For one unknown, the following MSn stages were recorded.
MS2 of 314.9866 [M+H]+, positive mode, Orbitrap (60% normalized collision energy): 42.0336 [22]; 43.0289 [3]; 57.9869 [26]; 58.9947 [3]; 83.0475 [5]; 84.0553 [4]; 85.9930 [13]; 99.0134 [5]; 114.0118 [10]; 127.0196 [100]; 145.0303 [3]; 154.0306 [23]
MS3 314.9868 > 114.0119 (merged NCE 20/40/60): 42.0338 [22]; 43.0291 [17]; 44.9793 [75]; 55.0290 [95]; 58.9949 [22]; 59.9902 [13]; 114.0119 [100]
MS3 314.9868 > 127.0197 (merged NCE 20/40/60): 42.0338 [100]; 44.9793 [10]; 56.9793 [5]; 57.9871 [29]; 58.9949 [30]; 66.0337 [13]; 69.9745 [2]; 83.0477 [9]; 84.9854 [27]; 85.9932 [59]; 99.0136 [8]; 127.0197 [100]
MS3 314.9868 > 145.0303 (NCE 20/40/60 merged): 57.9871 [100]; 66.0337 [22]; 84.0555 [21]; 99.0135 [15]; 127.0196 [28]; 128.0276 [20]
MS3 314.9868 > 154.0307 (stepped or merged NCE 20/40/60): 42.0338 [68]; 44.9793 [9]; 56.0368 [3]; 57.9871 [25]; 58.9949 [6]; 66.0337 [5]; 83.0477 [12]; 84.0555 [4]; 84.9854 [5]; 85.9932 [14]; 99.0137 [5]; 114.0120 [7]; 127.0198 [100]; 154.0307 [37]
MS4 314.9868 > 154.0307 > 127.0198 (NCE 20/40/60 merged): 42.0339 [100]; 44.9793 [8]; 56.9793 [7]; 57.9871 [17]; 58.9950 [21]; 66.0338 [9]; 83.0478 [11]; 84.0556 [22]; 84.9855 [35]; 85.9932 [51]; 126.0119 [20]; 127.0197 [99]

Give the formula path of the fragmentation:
C11H9Cl2N4OS+ -(C6H3Cl2O)-> C5H6N4S+ -(CHN)-> C4H5N3S+
So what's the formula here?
C11H8Cl2N4OS
Name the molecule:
2,4-dichlorophenyl (3-methyl[1,2,4]triazolo[3,4-b][1,3,4]thiadiazol-6-yl)methyl ether
Molecular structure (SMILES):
Cc1nnc2sc(COc3ccc(Cl)cc3Cl)nn12
